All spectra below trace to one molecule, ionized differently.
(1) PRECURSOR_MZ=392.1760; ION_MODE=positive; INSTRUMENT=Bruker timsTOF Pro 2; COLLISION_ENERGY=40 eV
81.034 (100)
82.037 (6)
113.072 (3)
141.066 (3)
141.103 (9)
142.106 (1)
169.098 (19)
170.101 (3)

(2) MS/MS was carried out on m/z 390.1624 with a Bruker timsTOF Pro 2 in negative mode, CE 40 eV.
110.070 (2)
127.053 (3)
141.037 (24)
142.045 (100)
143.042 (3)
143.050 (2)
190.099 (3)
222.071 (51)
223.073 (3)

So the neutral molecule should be 391.1687 from 392.1760 as [M+H]+, 391.1697 from 390.1624 as [M-H]-.
Neutral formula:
C18H25N5O3S
Determine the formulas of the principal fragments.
from the [M-H]- precursor, 222.071 C10H12N3OS-; 190.099 C10H12N3O-; 142.045 C5H8N3S-; 141.037 C7H9OS-
Which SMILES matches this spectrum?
CC(C)c1nnc(SCCCN2C(=O)NC(C)(C)C2=O)n1Cc1ccco1
